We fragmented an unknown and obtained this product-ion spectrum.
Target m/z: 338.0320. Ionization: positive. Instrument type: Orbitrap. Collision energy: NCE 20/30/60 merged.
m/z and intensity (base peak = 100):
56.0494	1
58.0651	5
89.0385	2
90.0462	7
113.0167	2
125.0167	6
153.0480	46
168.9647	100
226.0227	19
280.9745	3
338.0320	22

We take [M+H]+, so the intact neutral weighs 338.0320 - 1.0073 = 337.0247 Da.
Allowing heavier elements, C14H16BrN3S fits at -0.3 ppm (RDBE 8).
Can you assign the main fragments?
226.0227 C10H13BrN+, loss of C4H4N2S
168.9647 C7H6Br+, loss of C7H11N3S
153.0480 C7H9N2S+, loss of C7H8BrN
125.0167 C5H5N2S+, loss of C9H12BrN
90.0462 C7H6+, loss of C7H11BrN3S
58.0651 C3H8N+, loss of C11H9BrN2S
For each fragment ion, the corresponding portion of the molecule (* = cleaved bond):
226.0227 *CCCNCc1ccc(Br)cc1
168.9647 *Cc1ccc(Br)cc1
153.0480 *CCCSc1ncccn1
125.0167 *CSc1ncccn1
It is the C14H16BrN3S compound drawn as Brc1ccc(CNCCCSc2ncccn2)cc1.
